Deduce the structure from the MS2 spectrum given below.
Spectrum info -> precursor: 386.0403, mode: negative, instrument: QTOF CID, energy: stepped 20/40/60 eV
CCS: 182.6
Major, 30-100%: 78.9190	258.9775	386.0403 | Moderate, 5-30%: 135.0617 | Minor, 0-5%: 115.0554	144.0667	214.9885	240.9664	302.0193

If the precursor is [M-H]-, then M = 386.0403 + 1.0073 = 387.0476 Da.
Elemental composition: C16H19BrFNO4, -1.5 ppm, RDBE 7.
How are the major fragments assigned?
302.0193 C12H14BrFNO2-, loss of C4H4O2
144.0667 C6H10NO3-, loss of C10H8BrFO
135.0617 C9H8F-, loss of C7H10BrNO4
78.9190 Br-, loss of C16H18FNO4; bromide
What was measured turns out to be CC(Cc1ccc(F)c(Br)c1)C(=O)N1CCOC(CC(=O)O)C1, i.e. C16H19BrFNO4.
